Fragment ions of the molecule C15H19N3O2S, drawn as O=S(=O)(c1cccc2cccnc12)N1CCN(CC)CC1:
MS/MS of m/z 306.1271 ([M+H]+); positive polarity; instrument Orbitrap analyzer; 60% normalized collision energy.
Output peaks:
Big peaks, > 30 %: [58.065, 72.081]
Mid-size peaks, 5–30 %: [56.049, 57.057, 70.065, 71.073, 84.081, 99.092, 113.108, 128.050, 146.060, 192.012]
Small peaks, ≤ 5 %: [44.050, 84.068, 98.084, 112.100]
